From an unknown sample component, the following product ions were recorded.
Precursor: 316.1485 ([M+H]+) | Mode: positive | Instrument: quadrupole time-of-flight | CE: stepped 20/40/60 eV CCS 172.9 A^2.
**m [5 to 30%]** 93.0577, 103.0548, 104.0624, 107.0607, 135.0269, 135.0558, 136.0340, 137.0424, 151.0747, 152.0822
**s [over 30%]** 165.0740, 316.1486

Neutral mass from [M+H]+: 316.1485 - 1.0073 = 315.1412 Da.
Accurate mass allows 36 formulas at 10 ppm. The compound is C17H21N3OS (+2.2 ppm, 9 rings plus double bonds).
Which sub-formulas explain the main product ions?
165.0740 C10H13S+, loss of C7H9N3O
137.0424 C8H9S+, loss of C9H13N3O
135.0558 C7H7N2O+, loss of C10H15NS
135.0269 C8H7S+, loss of C9H15N3O
104.0624 C8H8+, loss of C9H14N3OS
Fragment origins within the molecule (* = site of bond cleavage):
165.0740 *C(C)c1ccc(SCC)cc1
137.0424 *c1ccc(SCC)cc1
135.0558 *C(=O)NCc1ccncc1
135.0269 *c1ccc(SCC)cc1
Identified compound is 3-{1-[4-(ethylsulfanyl)phenyl]ethyl}-1-[(pyridin-4-yl)methyl]urea; C17H21N3OS; CCSc1ccc(C(C)NC(=O)NCc2ccncc2)cc1
